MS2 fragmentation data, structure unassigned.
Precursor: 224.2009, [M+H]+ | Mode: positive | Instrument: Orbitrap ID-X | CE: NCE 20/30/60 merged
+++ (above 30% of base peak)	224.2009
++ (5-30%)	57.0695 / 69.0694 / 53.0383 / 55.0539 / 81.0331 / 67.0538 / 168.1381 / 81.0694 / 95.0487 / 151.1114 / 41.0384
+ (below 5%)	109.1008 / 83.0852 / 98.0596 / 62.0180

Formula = C14H25NO
Smiles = CCCCCC=CC=CC(=O)NCC(C)C
Name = Pellitorine
